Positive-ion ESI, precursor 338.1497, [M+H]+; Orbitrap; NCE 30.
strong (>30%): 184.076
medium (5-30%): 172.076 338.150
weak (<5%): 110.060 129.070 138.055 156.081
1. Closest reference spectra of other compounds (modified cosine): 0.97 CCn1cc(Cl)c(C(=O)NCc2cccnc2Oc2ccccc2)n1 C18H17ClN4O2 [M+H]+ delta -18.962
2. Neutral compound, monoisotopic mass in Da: 337.1426
3. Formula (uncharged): C19H19N3O3
4. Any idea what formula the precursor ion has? C19H20N3O3+
5. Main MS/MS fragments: 184.076 C12H10NO+; 172.076 C11H10NO+; 156.081 C11H10N+
6. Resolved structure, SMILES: Cc1noc(C)c1CC(=O)NCc1cccnc1Oc1ccccc1
7. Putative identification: 2-(3,5-DIMETHYL-1,2-OXAZOL-4-YL)-N-[(2-PHENOXYPYRIDIN-3-YL)METHYL]ACETAMIDE
